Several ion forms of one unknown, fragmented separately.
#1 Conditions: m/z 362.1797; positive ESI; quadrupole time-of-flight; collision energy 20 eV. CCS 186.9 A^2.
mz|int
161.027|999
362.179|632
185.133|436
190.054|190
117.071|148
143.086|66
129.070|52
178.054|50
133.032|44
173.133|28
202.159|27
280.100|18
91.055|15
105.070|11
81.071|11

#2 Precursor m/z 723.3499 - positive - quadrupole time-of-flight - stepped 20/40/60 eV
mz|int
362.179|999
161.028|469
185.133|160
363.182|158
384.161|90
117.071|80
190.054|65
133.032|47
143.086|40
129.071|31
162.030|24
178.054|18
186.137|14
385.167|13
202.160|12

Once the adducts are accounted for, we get 361.1724 from 362.1797 as [M+H]+, 361.1713 from 723.3499 as [2M+H]+.
1. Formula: C20H27NO3S
2. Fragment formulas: from the [M+H]+ precursor, 190.054 C7H12NO3S+; 185.133 C14H17+; 161.027 C6H9O3S+; 143.086 C11H11+; 117.071 C9H9+
3. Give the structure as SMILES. O=C(C1CCS(=O)(=O)CC1)N1CC2(CCCCC2)C1c1ccccc1
